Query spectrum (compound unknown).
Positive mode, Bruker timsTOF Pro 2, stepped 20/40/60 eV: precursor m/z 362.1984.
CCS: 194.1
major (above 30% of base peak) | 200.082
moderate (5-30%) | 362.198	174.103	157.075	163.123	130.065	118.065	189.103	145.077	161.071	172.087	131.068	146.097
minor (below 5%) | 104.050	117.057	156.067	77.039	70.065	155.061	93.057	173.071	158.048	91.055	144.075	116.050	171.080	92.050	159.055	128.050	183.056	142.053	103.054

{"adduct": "[M+H]+", "precursor_ion": "C21H24N5O+", "formula": "C21H23N5O", "rdbe": "13", "groups": "aniline nitrogen, urea, benzene ring, pyrrolidine, pyrazole", "smiles": "n1(-c2ccccc2)ncc(NC(=O)N2CCC(Nc3ccccc3)C2)c1C"}
